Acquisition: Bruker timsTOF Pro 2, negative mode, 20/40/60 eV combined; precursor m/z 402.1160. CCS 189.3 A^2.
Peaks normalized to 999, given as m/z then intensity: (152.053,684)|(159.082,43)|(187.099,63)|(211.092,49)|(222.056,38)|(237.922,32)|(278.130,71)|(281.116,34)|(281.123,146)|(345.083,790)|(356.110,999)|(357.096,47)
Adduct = [M+HCOO]-
Neutral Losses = CH2O2 (formic acid from the adduct) to 356.110
Formula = C15H23N3O3S2
Smiles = C1(CNC(=O)N2CCCC2c2cccs2)CCCN1S(C)(=O)=O
Name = N-{[(2R)-1-methanesulfonylpyrrolidin-2-yl]methyl}-2-(thiophen-2-yl)pyrrolidine-1-carboxamide
